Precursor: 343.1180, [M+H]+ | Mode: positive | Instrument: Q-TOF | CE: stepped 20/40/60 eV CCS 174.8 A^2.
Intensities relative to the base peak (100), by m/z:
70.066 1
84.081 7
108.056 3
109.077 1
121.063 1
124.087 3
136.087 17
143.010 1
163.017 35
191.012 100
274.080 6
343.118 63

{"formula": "C15H14F4N4O", "rdbe": "9", "groups": "amide, benzene ring, piperidine, trifluoromethyl, aryl fluoride", "smiles": "O=C(c1cccc(C(F)(F)F)c1F)N1CCCCC1c1nc[nH]n1"}
